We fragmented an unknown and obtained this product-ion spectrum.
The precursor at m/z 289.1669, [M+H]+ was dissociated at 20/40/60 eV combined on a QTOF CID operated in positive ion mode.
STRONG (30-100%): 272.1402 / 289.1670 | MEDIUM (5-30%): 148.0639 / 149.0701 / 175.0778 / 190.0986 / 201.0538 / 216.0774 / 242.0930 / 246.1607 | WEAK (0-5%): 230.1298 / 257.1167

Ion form [M+H]+; neutral M computed as 289.1669 - 1.0073 = 288.1596.
The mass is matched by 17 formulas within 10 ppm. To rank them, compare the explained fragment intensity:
C15H20N4O2 +3.5 ppm, 86%
C10H21ClN8 +6.4 ppm, 63%
C8H20N10S +1.1 ppm, 62%
C12H24ClF3N2 +5.6 ppm, 55%
Evidence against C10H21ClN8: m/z 246.1607 is matched only by C14H20N3O+ from C15H20N4O2.
best_formula=C15H20N4O2 ppm_error=+3.5 rdbe=8
What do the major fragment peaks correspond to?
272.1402 C15H18N3O2+, loss of ammonia (H3N)
246.1607 C14H20N3O+, loss of isocyanic acid (CHNO)
242.0930 C13H12N3O2+, loss of C2H9N
216.0774 C11H10N3O2+, loss of C4H11N
190.0986 C10H12N3O+, loss of C5H9NO
149.0701 C8H9N2O+, loss of C7H12N2O
148.0639 C8H8N2O+, loss of C7H13N2O
The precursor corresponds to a C15H20N4O2 species with structure COc1ccccc1-n1nc(C(C)(C)C)cc1NC(N)=O.
